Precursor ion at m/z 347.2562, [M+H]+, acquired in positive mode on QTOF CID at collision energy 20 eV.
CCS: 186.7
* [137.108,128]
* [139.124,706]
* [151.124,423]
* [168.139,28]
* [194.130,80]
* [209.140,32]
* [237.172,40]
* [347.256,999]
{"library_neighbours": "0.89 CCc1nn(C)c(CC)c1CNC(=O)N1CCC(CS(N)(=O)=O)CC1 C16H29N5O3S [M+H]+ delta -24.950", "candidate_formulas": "C20H33F3O (+1.7 ppm), C18H30N6O (+2.4 ppm), C18H38N2S2 (+3.7 ppm), C22H34O3 (-5.4 ppm); 14 CHNOPSFCl formulas within 10 ppm", "formula": "C18H30N6O", "fragments": "237.172 C12H21N4O+; 194.130 C10H16N3O+; 151.124 C9H15N2+; 139.124 C8H15N2+; 137.108 C8H13N2+", "smiles": "CCc1nn(C)c(CC)c1CNC(=O)NC(C)c1cnn(C(C)C)c1"}
